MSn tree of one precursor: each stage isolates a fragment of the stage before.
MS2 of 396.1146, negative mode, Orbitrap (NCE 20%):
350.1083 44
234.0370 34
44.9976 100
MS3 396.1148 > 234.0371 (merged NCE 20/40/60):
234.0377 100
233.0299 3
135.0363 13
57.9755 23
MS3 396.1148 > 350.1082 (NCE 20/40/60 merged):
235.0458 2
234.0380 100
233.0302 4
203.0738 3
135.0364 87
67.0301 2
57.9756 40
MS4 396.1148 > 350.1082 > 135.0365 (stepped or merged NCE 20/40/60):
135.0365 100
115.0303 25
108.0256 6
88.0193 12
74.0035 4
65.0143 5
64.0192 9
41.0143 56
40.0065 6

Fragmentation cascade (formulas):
C16H19FN5O4S- -(CH2O2)-> C15H17FN5O2S-
How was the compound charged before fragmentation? [M+HCOO]-
What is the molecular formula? C15H18FN5O2S
Give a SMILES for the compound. C1CN(c2ccc(F)cc2)c2nnc(SCC(=O)NCCOC)n21
